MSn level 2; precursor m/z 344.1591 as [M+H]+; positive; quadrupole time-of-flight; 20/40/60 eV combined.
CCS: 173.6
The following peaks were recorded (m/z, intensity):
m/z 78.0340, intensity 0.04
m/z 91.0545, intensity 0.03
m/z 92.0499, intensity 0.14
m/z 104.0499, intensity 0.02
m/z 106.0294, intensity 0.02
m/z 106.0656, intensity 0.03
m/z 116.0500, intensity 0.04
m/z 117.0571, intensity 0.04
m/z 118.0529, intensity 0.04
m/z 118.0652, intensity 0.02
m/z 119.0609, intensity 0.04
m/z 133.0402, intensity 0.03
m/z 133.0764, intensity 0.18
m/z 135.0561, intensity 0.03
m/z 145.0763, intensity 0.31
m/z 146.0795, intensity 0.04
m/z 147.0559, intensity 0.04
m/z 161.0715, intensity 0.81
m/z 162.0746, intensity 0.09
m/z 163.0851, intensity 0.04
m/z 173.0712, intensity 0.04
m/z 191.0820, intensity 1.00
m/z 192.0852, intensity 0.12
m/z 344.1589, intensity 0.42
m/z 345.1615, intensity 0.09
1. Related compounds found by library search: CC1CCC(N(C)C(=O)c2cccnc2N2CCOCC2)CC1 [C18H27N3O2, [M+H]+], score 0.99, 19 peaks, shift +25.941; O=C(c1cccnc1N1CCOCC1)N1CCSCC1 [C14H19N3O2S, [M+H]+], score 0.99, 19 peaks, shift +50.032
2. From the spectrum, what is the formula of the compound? C16H20F3N3O2
3. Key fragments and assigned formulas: 191.0820 C10H11N2O2+; 161.0715 C9H9N2O+; 145.0763 C9H9N2+
4. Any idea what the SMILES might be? O=C(c1cccnc1N1CCOCC1)N1CCCC(C(F)(F)F)C1
5. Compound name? 4-{3-[3-(trifluoromethyl)piperidine-1-carbonyl]pyridin-2-yl}morpholine
